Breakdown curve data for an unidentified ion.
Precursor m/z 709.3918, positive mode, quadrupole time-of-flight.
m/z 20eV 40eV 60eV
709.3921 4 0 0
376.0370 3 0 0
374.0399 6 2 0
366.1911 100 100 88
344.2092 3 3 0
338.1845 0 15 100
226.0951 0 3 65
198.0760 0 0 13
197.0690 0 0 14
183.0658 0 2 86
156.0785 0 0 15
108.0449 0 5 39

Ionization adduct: [2M+Na]+
Main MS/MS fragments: 366.1911 C18H25N5NaO2+
Provide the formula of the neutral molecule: C18H25N5O2
SMILES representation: CN(Cc1nnn(CC(O)CC2CCCC2)n1)C(=O)c1ccccc1
